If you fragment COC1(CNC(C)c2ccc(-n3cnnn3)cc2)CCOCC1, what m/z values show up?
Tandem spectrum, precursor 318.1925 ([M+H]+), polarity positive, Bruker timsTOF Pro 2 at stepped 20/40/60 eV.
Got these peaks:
77.036 7
91.057 10
101.039 17
103.051 8
103.055 6
117.057 9
128.050 76
129.068 5
145.071 19
145.077 100
